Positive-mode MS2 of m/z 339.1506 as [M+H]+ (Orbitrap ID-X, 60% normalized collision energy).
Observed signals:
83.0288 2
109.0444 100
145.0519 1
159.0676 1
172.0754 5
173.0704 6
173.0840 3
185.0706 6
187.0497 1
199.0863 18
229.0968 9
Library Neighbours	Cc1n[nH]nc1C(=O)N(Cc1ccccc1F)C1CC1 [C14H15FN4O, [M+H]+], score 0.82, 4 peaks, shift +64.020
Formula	C20H19FN2O2
Fragments	229.0968 C13H13N2O2+, 199.0863 C12H11N2O+, 185.0706 C11H9N2O+, 173.0704 C10H9N2O+, 109.0444 C7H6F+
Groups	benzene ring; pyridine; morpholine; aryl fluoride
Smiles	c12cccc(OCc3ccc(F)cc3)c1nc(N1CCOCC1)cc2
